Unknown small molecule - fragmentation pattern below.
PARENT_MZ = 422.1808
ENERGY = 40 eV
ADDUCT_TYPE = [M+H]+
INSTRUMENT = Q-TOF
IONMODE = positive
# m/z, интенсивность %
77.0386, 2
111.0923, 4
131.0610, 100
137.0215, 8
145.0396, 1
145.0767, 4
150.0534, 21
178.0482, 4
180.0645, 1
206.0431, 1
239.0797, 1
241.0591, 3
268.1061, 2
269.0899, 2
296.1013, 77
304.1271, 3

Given [M+H]+, one obtains M = 422.1808 - 1.0073 = 421.1735 Da.
Elemental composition C20H22F3N5O2 (+2.3 ppm, RDBE 11), picked from 135 formulas within 10 ppm.
The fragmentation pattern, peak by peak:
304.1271 C13H17F3N3O2+, loss of C7H6N2
296.1013 C14H13F3N3O+, loss of C6H10N2O
178.0482 C7H7F3NO+, loss of C13H16N4O
150.0534 C6H7F3N+, loss of C14H16N4O2
111.0923 C6H11N2+, loss of C14H12F3N3O2
Cleaved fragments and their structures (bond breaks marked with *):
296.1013 *CN1CCC(c2nc(-c3ccccc3)no2)(C(F)(F)F)C1
178.0482 *C(=O)CN1CCC(*)(C(F)(F)F)C1
150.0534 *CN1CCC(*)(C(F)(F)F)C1
Assigned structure CCN(CCC#N)C(=O)CN1CCC(c2nc(-c3ccccc3)no2)(C(F)(F)F)C1; molecular formula C20H22F3N5O2.
